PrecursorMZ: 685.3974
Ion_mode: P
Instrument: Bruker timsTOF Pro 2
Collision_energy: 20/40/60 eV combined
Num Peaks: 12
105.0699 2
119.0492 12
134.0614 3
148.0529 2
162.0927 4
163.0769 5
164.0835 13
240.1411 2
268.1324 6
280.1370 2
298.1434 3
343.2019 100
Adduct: [2M+H]+
Formula: C20H26N2O3
Rdbe: 9
Smiles: COc1ccc(CCNC(=O)c2ccc(CN(C)C)cc2)cc1OC
